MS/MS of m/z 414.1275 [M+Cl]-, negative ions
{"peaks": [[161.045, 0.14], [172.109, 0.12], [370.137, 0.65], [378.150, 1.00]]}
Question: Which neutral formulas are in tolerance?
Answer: C15H24ClF2N5O2 (-1.5 ppm), C14H25N3O9 (-2.6 ppm), C18H25F4NOS (-3.2 ppm); 41 CHNOPSFCl formulas within 5 ppm
Question: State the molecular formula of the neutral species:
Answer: C14H25N3O9
Question: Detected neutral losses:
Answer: ClH (hydrogen chloride) to 378.150
Question: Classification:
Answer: Carbohydrates and carbohydrate conjugates
Question: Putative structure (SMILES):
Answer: CC1OC(OC2C(O)C(O)C(O)C(O)C2O)C(N)CC1N=C(N)C(=O)O
Question: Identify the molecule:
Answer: Kasuminl
Question: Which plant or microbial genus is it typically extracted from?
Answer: Streptomyces
Question: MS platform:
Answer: Orbitrap ID-X
Question: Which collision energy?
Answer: NCE 20
